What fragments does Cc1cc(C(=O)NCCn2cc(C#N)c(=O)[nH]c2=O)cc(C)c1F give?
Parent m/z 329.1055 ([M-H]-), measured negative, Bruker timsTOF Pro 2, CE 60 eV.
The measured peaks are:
DOMINANT: m/z 65.0144 [C3HN2-] 65.9990 136.0168
INTERMEDIATE: m/z 65.0164 91.0283 [C5H3N2-] 123.0604 [C8H8F-] 148.0566 [C9H7FN-]
CCS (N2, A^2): 181.9
